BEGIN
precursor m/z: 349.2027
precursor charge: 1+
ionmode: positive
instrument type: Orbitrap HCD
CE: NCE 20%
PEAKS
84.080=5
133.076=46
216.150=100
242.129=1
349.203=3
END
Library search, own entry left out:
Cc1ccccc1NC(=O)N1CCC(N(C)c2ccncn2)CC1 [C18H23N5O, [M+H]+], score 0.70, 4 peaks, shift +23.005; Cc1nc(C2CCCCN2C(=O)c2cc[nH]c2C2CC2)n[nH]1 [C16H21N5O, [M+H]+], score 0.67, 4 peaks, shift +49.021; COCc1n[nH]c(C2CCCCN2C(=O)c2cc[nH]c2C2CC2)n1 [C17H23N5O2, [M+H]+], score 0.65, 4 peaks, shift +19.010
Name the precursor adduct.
[M+H]+
Which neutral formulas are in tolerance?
C21H24N4O (+1.2 ppm), C9H27F2N8O2P (-2.4 ppm), C10H27ClF2N8O (-2.9 ppm), C19H29N2O2P (-3.6 ppm), C11H25FN10S (-4.1 ppm); 18 CHNOPSFCl formulas within 5 ppm
What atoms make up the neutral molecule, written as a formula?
C21H24N4O
Parent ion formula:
C21H25N4O+
Q: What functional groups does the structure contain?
urea; benzene ring; piperidine; imidazole
Give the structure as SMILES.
Cn1c(C2CCCCN2C(=O)NCc2ccccc2)nc2ccccc21
